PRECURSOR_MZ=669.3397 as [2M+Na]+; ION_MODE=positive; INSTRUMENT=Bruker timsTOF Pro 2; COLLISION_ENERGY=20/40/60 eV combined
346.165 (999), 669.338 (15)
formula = C18H21N5O
